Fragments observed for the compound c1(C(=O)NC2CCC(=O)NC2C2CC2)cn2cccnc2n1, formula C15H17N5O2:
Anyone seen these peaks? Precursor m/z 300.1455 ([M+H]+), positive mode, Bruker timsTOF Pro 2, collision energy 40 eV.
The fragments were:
HIGH, >30%	146.0356
MID, 5-30%	118.0406,138.0926
LOW, <5%	163.0622,110.0970,93.0705,164.0461,145.0515
